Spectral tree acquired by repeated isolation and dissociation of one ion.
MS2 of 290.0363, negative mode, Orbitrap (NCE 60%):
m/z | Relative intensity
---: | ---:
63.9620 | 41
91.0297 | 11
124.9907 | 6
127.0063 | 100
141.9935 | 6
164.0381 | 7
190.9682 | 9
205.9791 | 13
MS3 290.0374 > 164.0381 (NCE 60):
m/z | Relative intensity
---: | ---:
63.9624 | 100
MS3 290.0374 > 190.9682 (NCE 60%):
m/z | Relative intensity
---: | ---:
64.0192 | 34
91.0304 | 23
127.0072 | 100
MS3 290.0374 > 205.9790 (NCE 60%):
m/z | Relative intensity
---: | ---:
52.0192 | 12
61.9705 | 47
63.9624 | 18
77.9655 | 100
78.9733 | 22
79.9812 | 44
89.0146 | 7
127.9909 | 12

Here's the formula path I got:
C10H13ClN3O3S- -(C5H3ClN2)-> C5H10NO3S-
C10H13ClN3O3S- -(C5H9NO)-> C5H4ClN2O2S-
C10H13ClN3O3S- -(C5H8O)-> C5H5ClN3O2S-
Adduct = [M-H]-
Formula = C10H14ClN3O3S
Smiles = c1(N)ncc(Cl)cc1S(=O)(=O)NC1(C)CCOC1
